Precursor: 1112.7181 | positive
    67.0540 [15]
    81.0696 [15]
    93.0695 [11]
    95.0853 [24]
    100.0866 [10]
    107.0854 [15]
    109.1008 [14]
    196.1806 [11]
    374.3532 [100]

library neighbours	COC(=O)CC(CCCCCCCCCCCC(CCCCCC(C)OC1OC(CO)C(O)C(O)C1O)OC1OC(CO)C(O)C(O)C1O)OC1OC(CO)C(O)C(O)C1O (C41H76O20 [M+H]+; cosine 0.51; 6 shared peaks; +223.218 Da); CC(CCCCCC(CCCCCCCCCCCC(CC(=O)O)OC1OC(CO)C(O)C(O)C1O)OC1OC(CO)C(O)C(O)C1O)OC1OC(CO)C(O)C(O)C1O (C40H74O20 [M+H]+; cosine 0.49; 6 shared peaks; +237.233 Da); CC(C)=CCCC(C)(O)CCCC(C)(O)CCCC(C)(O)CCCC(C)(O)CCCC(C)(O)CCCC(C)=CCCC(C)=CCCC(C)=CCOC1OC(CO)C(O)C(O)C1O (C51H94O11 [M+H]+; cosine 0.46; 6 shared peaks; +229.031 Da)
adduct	[M+H-H2O]+
formula	C58H103N3O18
fragments	196.1806 C11H22N3+; 100.0866 C4H10N3+
rdbe	9
smiles	CN=C(N)NCCCCCC=C(C)CC(C)C1OC(=O)C(C)C(O)C=CC(C)C(O)CC(O)C(C)C(O)CCC(C)C(O)CC2(O)OC(CC(OC(=O)CC(=O)O)CC(O)CC(O)C(C)C(O)C(C)=CCCC1C)CC(O)C2O
name	Guanidylfungin A
reported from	Streptomyces hygroscopicus
instrument	Orbitrap ID-X
collision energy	NCE 20/45/60 merged
